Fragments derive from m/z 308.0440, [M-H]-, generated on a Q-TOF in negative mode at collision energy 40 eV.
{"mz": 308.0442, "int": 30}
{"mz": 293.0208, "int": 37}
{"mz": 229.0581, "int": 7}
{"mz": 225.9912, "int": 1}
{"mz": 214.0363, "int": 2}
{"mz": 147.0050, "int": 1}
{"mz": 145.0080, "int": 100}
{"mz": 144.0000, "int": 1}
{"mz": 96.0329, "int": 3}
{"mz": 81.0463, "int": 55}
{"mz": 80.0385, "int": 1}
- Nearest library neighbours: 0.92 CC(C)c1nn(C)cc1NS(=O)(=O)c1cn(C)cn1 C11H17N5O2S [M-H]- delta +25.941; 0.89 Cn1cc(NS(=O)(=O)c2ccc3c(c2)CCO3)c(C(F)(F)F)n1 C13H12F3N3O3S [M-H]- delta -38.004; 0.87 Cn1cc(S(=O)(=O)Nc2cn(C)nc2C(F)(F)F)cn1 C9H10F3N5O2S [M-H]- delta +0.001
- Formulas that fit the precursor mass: C9H10F3N5O2S (+1.8 ppm), C9H13F2N5OS2 (-5.4 ppm), C10H19Cl2F2NOS (-6.4 ppm), C11H17ClNO5P (-6.5 ppm), C12H12F4NO2P (-9.4 ppm); 66 CHNOPSFCl formulas within 10 ppm
- Chemical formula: C9H10F3N5O2S
- How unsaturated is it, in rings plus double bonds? 6
- Structure, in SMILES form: Cn1cnc(S(=O)(=O)Nc2cn(C)nc2C(F)(F)F)c1
- Identify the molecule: 1-methyl-N-[1-methyl-3-(trifluoromethyl)-1H-pyrazol-4-yl]-1H-imidazole-4-sulfonamide
